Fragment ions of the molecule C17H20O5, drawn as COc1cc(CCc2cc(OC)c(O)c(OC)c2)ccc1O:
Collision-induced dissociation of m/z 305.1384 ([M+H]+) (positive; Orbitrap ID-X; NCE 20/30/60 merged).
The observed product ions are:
tall: 91.0538 [C7H7+], 151.0752 [C9H11O2+], 181.0860 [C10H13O3+]
medium: 93.0695 [C7H9+], 95.0487 [C6H7O+], 103.0539 [C8H7+], 119.0487 [C8H7O+], 121.0644 [C8H9O+], 137.0595 [C8H9O2+], 167.0703 [C9H11O3+]
